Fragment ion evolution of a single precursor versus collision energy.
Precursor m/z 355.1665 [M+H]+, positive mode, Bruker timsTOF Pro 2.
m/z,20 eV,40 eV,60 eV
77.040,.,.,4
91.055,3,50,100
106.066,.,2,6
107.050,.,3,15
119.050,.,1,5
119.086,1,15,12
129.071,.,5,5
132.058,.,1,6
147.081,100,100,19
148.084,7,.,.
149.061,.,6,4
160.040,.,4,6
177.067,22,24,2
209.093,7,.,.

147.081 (C10H11O+) dominates at low energy and 91.055 (C7H7+) at high energy.
1. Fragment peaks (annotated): 177.067 C9H9N2O2+; 147.081 C10H11O+; 119.086 C9H11+; 107.050 C7H7O+; 91.055 C7H7+
2. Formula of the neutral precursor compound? C20H22N2O4
3. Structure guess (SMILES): C(=O)(NCc1cccc(C(=O)OC)c1)NC1CC(C)Oc2ccccc21
